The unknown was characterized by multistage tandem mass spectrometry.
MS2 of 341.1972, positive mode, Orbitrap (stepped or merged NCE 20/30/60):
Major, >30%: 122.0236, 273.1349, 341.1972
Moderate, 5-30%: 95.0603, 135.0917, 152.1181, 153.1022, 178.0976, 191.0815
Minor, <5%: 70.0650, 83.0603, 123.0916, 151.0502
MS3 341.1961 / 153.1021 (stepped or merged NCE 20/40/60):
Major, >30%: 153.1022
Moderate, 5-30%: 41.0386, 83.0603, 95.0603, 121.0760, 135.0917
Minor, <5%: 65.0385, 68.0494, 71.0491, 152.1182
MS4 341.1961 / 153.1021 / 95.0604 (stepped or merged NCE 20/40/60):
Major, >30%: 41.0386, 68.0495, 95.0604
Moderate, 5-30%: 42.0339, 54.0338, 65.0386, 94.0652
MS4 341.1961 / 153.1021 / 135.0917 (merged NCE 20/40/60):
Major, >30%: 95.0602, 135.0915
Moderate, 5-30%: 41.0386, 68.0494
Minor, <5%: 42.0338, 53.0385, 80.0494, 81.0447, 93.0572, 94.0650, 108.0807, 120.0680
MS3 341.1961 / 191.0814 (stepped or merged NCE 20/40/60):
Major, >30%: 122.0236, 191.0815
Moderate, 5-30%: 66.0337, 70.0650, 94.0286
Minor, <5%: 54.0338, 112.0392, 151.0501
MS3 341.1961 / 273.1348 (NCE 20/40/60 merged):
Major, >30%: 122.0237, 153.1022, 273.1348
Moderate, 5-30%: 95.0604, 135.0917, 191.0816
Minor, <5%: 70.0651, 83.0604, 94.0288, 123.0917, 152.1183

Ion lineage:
C19H25N4O2+, minus C9H14N2 gives C10H11N2O2+
C19H25N4O2+, minus C5H8 gives C14H17N4O2+
Question: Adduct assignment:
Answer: [M+H]+
Question: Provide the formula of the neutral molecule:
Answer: C19H24N4O2
Question: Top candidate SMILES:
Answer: Cc1cnn(CC2CN(C(=O)c3ccc(OC4CCCC4)nc3)C2)c1
Question: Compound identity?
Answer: 2-(cyclopentyloxy)-5-{3-[(4-methyl-1H-pyrazol-1-yl)methyl]azetidine-1-carbonyl}pyridine
